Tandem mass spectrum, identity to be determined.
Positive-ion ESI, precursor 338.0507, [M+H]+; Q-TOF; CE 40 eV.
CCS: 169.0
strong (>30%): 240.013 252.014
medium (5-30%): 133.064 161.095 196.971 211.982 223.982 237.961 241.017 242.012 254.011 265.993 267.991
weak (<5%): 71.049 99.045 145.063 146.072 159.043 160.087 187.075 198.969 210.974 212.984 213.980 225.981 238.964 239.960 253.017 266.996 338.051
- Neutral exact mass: 337.0426
- Main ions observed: 265.993 C10H9BrN3O+, 252.014 C10H11BrN3+, 240.013 C9H11BrN3+
- Can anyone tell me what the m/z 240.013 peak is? C9H11BrN3+
- What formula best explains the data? C14H16BrN3O2
- Compute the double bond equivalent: 8
- Record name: N-(6-bromo-1-ethyl-1H-1,3-benzodiazol-2-yl)oxolane-3-carboxamide
- Write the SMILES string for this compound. CCn1c(NC(=O)C2CCOC2)nc2ccc(Br)cc21
